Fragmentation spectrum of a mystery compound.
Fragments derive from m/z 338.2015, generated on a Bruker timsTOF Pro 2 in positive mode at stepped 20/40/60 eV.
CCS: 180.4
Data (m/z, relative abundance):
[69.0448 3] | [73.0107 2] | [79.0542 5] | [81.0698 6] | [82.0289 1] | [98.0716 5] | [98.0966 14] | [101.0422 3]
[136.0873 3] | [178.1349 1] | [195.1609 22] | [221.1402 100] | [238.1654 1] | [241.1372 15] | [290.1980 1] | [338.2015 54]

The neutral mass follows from [M+H]+ as 338.2015 - 1.0073 = 337.1942 Da.
Neutral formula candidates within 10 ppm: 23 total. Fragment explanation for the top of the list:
C16H27N5OS +1.8 ppm, 100%
C11H22F3N9 -2.4 ppm, 97%
C14H32N3O2PS -3.1 ppm, 99%
C13H23N9O2 -9.6 ppm, 97%
NOTE: C16H27N5OS and C14H32N3O2PS tie on coverage -> reporting C16H27N5OS (+1.8 ppm, RDBE 6)
Assign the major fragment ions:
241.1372 C12H21N2OS+, loss of C4H7N3
221.1402 C11H17N4O+, loss of C5H11NS
195.1609 C10H19N4+, loss of C6H9NOS
98.0966 C6H12N+, loss of C10H16N4OS
81.0698 C6H9+, loss of C10H19N5OS
Annotation: CSC1(CNC(=O)N2CCCC(Cn3nc(C)nc3C)C2)CC1, C16H27N5OS
